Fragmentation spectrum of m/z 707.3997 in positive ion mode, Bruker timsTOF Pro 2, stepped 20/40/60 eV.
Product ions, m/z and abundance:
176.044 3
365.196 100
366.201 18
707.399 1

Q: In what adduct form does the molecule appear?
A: [2M+Na]+
Q: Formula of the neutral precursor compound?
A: C19H26N4O2
Q: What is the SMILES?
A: COc1nn(C)cc1NC(=O)N1CCC(C)(C)C(c2ccccc2)C1
